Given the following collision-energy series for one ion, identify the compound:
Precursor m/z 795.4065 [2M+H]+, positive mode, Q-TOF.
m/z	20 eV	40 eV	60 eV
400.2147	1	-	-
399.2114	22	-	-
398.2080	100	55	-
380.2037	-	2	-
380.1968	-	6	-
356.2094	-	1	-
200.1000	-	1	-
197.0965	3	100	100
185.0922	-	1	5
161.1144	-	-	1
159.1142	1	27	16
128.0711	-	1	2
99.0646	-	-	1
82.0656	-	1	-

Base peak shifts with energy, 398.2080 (C22H28N3O4+) first, then 197.0965 (C14H13O+) at the top of the ramp.
Fragments	398.2080 C22H28N3O4+, 197.0965 C14H13O+, 159.1142 C7H15N2O2+
Formula	C22H27N3O4
Smiles	CNC(=O)CC1CN(C(=O)NCc2ccc(-c3cccc(OC)c3)cc2)CC1O
